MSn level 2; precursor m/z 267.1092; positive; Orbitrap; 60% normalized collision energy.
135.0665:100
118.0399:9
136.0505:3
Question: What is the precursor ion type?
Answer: [M+H]+
Question: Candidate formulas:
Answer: C11H20ClFN2S (-0.2 ppm), C11H14N4O4 (+1.6 ppm), C9H16F2N4OS (+2.4 ppm), C11H22O3S2 (+3.3 ppm), C9H19N2O5P (-4.6 ppm); 8 CHNOPSFCl formulas within 5 ppm
Question: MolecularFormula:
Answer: C11H14N4O4
Question: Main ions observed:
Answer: 135.0665 C6H7N4+; 118.0399 C6H4N3+
Question: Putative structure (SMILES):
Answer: c1cc2c(N)ncnc2n1C1OC(CO)C(O)C1O
Question: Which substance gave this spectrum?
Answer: tubercidin
Question: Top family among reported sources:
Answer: Streptomycetaceae
